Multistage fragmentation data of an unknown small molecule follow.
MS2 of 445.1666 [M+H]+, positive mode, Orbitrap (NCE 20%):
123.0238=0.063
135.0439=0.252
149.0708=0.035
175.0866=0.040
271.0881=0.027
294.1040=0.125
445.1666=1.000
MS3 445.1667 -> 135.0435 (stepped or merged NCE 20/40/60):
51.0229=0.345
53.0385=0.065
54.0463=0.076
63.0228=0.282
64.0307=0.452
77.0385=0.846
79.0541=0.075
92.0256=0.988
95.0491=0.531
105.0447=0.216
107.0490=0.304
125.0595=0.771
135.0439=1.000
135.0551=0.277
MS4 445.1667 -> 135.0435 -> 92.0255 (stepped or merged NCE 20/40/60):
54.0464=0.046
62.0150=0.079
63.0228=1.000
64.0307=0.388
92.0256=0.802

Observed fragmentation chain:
C25H22FN4O3+ -(C17H15FN4O)-> C8H7O2+ -(C2H3O)-> C6H4O+
- Composition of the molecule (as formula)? C25H21FN4O3
- Any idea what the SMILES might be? COc1cccc(C(=O)NN=C(c2ccccc2F)c2c(C)[nH]n(-c3ccccc3)c2=O)c1
